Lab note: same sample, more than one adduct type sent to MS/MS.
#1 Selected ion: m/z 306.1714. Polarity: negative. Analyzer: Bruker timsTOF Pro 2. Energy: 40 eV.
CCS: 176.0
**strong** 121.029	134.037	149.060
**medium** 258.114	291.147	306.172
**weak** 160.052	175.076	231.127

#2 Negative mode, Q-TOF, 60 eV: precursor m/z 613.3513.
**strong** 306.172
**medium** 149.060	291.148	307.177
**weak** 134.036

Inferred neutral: 307.1787 from 306.1714 as [M-H]-; 307.1793 from 613.3513 as [2M-H]-
formula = C17H25NO4
fragments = from the [2M-H]- precursor, 306.172 C17H24NO4-, 149.060 C9H9O2-
smiles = c1c(CCC2CCCCN2CC(=O)O)ccc(OC)c1OC
